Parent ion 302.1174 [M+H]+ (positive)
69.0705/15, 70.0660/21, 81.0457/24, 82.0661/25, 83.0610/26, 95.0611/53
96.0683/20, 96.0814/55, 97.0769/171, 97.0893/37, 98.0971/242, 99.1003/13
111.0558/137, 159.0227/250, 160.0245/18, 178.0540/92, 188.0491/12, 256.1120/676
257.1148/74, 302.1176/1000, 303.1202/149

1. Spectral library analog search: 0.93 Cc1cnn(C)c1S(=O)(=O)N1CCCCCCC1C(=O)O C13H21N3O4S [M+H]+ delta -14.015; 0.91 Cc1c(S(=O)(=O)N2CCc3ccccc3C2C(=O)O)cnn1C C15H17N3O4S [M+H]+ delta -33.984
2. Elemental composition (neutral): C12H19N3O4S
3. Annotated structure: Cc1cnn(C)c1S(=O)(=O)N1CCCC(C)C1C(=O)O
4. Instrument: Bruker timsTOF Pro 2
5. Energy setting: 20/40/60 eV combined
6. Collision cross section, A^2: 162.9
